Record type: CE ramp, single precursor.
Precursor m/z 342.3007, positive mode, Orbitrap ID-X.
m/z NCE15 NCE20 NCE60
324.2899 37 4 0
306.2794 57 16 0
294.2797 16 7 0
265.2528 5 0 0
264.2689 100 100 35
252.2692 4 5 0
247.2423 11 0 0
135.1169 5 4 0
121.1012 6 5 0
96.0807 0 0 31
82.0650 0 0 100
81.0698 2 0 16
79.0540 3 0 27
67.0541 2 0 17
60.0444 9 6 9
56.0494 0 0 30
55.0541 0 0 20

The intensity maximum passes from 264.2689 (C18H34N+) at low energy to 82.0650 (C5H8N+) at high energy.
adduct: [M+H]+
fragments: 324.2899 C20H38NO2+, 306.2794 C20H36NO+, 294.2797 C19H36NO+, 264.2689 C18H34N+, 247.2423 C18H31+, 96.0807 C6H10N+, 82.0650 C5H8N+, 81.0698 C6H9+
formula: C20H39NO3
class: Sphingolipids / Ceramides
name: N-acetylsphingosine
smiles: CCCCCCCCCCCCCC=CC(O)C(CO)NC(C)=O
